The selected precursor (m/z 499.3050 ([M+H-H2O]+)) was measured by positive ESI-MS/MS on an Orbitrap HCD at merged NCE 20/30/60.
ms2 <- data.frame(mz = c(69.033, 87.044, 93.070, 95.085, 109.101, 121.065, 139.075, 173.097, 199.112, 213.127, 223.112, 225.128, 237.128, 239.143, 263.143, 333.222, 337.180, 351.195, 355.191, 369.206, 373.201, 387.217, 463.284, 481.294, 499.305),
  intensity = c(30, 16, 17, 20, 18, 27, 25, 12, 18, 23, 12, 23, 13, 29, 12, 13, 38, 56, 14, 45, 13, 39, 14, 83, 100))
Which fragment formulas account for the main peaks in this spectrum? 481.294 C30H41O5+, 369.206 C23H29O4+, 351.195 C23H27O3+. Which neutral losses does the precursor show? H2O (water) to 481.294. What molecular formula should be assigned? C30H44O7. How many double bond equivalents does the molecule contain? 9. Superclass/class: Lipids and lipid-like molecules / Prenol lipids. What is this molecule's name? Ganoderic acid B. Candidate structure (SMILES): CC(CC(=O)CC(C)C1CC(=O)C2(C)C3=C(C(=O)CC12C)C1(C)CCC(O)C(C)(C)C1CC3O)C(=O)O. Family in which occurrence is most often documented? Ganodermataceae.
